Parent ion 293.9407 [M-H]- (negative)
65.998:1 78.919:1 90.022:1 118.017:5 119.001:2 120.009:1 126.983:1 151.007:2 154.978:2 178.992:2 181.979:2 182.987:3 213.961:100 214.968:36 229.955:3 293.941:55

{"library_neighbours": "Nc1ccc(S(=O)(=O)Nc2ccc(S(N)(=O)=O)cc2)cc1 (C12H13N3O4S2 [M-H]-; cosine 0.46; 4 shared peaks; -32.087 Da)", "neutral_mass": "294.9488", "formula": "C7H6ClN3O4S2", "smiles": "NS(=O)(=O)c1cc2c(cc1Cl)NC=NS2(=O)=O", "name": "chlorothiazide", "instrument": "Orbitrap ID-X", "collision_energy": "NCE 45"}
